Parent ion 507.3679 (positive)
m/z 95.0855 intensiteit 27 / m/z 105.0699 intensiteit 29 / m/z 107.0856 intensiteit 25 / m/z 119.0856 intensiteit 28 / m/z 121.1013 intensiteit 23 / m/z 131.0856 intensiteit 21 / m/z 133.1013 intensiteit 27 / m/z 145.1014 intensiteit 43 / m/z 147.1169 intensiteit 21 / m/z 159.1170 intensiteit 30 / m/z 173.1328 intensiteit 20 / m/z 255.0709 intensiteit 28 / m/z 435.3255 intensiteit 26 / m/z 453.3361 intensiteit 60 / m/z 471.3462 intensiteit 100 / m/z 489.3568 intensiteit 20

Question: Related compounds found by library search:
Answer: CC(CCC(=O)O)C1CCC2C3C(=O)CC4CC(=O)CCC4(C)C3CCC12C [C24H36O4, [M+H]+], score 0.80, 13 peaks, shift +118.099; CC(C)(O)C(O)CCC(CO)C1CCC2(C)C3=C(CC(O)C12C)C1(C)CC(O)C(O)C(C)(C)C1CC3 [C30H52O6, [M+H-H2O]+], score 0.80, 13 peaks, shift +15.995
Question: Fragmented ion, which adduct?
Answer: [M+H]+
Question: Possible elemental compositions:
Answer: C30H50O6 (-0.2 ppm), C24H51FN6S2 (+1.1 ppm), C19H43F5N10 (+2.7 ppm); 30 CHNOPSFCl formulas within 5 ppm
Question: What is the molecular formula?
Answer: C30H50O6
Question: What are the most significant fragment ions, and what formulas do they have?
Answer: 471.3462 C30H47O4+; 453.3361 C30H45O3+; 159.1170 C12H15+; 145.1014 C11H13+; 133.1013 C10H13+; 119.0856 C9H11+; 105.0699 C8H9+; 95.0855 C7H11+
Question: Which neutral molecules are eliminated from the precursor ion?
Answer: H4O2 (two waters) to 471.3462
Question: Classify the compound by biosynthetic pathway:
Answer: Terpenoids / Triterpenoids
Question: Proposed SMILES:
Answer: CC1(C)CC2C3=CCC4C5(C)CCC(O)C(C)(CO)C5CCC4(C)C3(C)CC(O)C2(CO)C(O)C1O
Question: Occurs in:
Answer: Gymnema sylvestre, Camellia sasanqua, Camellia oleifera, Aesculus indica and 2 more
Question: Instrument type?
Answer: Orbitrap ID-X
Question: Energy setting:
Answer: merged NCE 15/20/60
